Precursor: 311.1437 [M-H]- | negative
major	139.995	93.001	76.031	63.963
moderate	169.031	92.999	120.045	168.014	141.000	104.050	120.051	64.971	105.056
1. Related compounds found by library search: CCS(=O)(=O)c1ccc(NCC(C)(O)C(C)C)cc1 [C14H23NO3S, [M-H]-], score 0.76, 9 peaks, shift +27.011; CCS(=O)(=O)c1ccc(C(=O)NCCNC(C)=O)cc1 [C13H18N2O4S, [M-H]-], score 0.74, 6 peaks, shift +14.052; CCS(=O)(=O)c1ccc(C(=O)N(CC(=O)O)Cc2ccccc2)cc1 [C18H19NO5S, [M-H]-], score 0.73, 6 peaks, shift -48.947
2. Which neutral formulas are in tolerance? C15H24N2O3S (+0.7 ppm), C14H29ClO3S (-5.2 ppm), C11H26ClN4O2P (+8.9 ppm); 35 CHNOPSFCl formulas within 10 ppm
3. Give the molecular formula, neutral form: C15H24N2O3S
4. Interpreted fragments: 168.014 C7H6NO2S-; 139.995 C6H4O2S-; 93.001 C2H5O2S-; 76.031 C6H4-; 63.963 O2S-
5. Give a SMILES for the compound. CCS(=O)(=O)c1ccc(N(C)CC(=O)NC(C)(C)C)cc1
6. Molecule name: N-tert-butyl-2-{[4-(ethanesulfonyl)phenyl](methyl)amino}acetamide
7. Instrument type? Bruker timsTOF Pro 2
8. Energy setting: 60 eV
9. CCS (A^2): 177.4
